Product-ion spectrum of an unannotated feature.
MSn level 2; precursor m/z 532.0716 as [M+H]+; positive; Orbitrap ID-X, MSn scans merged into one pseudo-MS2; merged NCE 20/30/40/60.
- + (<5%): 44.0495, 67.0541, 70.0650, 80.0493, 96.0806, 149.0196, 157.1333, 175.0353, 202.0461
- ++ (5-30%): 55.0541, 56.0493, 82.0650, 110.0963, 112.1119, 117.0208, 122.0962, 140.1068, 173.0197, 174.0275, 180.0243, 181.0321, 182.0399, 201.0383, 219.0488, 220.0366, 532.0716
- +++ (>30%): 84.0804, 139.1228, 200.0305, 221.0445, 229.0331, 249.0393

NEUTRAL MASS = 531.0631
PRECURSOR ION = C21H22F3IN3O2+
FRAGMENTS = 249.0393 C13H6F3NO+, 229.0331 C13H5F2NO+, 221.0445 C12H6F3N+
DIAGNOSTIC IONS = 84.0804 = tetrahydropyridinium (piperidine type)
FORMULA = C21H21F3IN3O2
RDBE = 11
CLASS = Benzoic acids and derivatives
GROUPS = amide, alcohol, secondary amine, aniline nitrogen, benzene ring, piperidine, aryl fluoride
SMILES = O=C(c1ccc(F)c(F)c1Nc1ccc(I)cc1F)N1CC(O)(C2CCCCN2)C1
NAME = Cobimetinib
